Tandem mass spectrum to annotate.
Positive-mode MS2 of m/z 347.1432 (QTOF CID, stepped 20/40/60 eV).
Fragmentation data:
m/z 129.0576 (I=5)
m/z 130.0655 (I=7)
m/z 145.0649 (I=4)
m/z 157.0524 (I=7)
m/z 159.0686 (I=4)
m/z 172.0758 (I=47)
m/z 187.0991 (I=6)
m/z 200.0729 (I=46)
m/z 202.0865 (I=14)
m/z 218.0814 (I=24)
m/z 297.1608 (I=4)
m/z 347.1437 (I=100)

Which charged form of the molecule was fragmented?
[M+H]+
Molecular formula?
C18H22N2O3S
2D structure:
COc1ccc2cc(C(=O)N3CCC(C)S(=O)CC3)c(C)nc2c1
